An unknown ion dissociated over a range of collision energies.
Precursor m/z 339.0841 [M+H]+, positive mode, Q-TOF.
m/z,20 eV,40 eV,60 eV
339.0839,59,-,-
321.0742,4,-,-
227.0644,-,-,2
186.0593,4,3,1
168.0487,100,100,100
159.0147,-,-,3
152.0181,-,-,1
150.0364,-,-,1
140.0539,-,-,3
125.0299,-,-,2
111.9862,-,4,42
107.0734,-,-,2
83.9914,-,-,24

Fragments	168.0487 C8H10NOS+; 111.9862 C4H2NOS+; 83.9914 C3H2NS+
Formula	C15H18N2O3S2
Smiles	c1cccc(S(C)(=O)=O)c1NC(=O)c1csc(C(C)(C)C)n1
